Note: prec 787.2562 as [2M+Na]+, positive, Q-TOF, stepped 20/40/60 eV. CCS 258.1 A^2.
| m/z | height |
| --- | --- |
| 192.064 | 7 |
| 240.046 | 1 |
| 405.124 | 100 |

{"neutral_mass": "382.1340", "formula": "C18H20F2N2O5"}
